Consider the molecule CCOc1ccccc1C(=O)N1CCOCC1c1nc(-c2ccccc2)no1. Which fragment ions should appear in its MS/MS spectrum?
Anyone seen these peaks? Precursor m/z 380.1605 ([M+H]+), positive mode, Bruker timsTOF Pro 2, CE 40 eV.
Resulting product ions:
strong (>30%): 121.0295 121.0656 149.0605
medium (5-30%): 93.0710 103.0551 131.0500
weak (<5%): 77.0394 91.0553 93.0341
Ion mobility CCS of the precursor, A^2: 191.2
